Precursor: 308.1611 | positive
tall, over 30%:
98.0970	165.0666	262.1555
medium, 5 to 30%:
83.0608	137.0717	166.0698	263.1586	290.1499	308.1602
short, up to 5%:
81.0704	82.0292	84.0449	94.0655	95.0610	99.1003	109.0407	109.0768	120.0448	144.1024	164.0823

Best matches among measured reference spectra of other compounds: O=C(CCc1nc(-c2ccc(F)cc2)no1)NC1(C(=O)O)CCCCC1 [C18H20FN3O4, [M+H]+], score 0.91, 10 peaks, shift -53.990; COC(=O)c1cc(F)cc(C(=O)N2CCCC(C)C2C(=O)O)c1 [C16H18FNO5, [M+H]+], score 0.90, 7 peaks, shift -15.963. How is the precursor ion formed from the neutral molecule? [M+H]+. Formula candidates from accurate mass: C15H21N3O4 (+2.0 ppm), C13H18FN7O (-6.1 ppm), C15H21F4NO (-6.8 ppm), C14H24F2NO2P (+8.3 ppm), C13H20F3N3O2 (+10.0 ppm); 22 CHNOPSFCl formulas within 10 ppm. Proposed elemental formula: C15H21N3O4. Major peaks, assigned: 290.1499 C15H20N3O3+, 262.1555 C14H20N3O2+, 165.0666 C8H9N2O2+, 137.0717 C7H9N2O+, 98.0970 C6H12N+, 84.0449 C4H6NO+, 83.0608 C4H7N2+, 81.0704 C6H9+. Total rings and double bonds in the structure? 7. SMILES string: O=C(CCc1nc(C2CC2)no1)NC1(C(=O)O)CCCCC1. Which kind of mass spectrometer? Bruker timsTOF Pro 2. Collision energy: 20/40/60 eV combined. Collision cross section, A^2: 171.2.
